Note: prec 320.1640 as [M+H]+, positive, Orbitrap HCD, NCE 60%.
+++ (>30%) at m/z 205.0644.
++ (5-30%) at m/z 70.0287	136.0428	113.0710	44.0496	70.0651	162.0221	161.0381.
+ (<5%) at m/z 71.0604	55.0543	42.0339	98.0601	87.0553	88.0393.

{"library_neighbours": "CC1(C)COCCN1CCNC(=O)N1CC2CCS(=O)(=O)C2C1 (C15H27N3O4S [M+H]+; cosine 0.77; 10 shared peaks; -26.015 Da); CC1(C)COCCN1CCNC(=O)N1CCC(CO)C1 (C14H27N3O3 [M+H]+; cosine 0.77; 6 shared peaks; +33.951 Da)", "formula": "C13H25N3O4S", "fragments": "205.0644 C7H13N2O3S+, 162.0221 C5H8NO3S+, 161.0381 C5H9N2O2S+, 136.0428 C4H10NO2S+, 113.0710 C5H9N2O+, 70.0651 C4H8N+, 70.0287 C3H4NO+, 44.0496 C2H6N+", "groups": "sulfone, tertiary amine, urea, morpholine", "smiles": "CC1(C)COCCN1CCNC(=O)N1CCS(=O)(=O)CC1"}
